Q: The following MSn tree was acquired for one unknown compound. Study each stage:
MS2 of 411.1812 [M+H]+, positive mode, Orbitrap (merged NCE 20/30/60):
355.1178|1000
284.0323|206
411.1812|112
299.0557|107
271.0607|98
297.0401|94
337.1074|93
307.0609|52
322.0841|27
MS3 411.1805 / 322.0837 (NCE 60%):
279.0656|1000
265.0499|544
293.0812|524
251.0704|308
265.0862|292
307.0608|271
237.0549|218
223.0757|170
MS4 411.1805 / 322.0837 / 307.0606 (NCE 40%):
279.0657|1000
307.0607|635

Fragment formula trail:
C24H27O6+, minus C5H13O gives C19H14O5+, minus CH3 gives C18H11O5+
Top-ranked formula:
C24H26O6
SMILES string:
COc1c(O)cc2c(=O)c3c(O)cc(O)c(CC=C(C)C)c3oc2c1CC=C(C)C
Any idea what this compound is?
Cratoxyarborenone E
